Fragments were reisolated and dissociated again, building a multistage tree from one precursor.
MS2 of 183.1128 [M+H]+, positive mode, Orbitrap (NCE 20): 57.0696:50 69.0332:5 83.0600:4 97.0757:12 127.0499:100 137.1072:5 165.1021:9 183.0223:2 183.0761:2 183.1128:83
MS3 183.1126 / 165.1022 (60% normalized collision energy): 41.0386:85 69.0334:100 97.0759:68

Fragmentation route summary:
C9H15N2O2+, minus H2O gives C9H13N2O+
What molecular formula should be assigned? C9H14N2O2. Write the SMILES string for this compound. Cc1c(C(=O)O)cnn1CC(C)C.
